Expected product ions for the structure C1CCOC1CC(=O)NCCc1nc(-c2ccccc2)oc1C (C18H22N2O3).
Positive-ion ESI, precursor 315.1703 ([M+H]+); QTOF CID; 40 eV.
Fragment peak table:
83.0495   100 = C5H7O+, 186.0921   73 = C12H12NO+, 174.0921   61 = C11H12NO+, 105.0340   49, 71.0495   28 = C4H7O+, 203.1181   24 = C12H15N2O+, 104.0497   21, 121.0286   18, 101.0599   7 = C5H9O2+, 144.0809   7 = C10H10N+, 229.0976   5 = C13H13N2O2+, 113.0601   4 = C6H9O2+, 77.0388   3 = C6H5+
Collision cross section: 178.8
